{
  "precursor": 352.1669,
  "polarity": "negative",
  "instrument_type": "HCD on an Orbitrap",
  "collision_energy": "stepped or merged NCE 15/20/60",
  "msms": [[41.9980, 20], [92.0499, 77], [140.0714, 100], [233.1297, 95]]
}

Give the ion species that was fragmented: [M-H]-. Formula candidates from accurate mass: C20H23N3O3 (+0.7 ppm), C17H27ClF3NO (+2.4 ppm), C8H23F4N9S (+2.4 ppm); 23 CHNOPSFCl formulas within 5 ppm. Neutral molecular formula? C20H23N3O3. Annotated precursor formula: C20H22N3O3-. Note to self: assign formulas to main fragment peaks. 233.1297 C13H17N2O2-; 140.0714 C7H10NO2-; 92.0499 C6H6N-; 41.9980 CNO-. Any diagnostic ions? 41.9980 = cyanate. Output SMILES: O=C(Nc1ccccc1)NC1CCCC(OC(=O)Nc2ccccc2)C1.
